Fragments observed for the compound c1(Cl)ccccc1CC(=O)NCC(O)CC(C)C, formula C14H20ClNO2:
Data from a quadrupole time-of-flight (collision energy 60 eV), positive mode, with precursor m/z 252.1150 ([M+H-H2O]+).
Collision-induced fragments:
big peaks | 125.016 / 89.038
mid-size peaks | 99.000 / 90.046 / 91.055 / 72.984
CCS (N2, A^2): 157.3
